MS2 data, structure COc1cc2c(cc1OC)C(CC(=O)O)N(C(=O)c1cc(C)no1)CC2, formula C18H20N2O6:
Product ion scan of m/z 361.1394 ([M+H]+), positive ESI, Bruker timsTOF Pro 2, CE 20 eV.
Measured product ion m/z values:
343.1307: 100 "C18H19N2O5+"
317.1552: 7 "C17H21N2O4+"
315.1273: 7
301.1178: 65
217.0938: 7
217.0858: 47
216.1014: 7
191.1090: 11 "C12H15O2+"
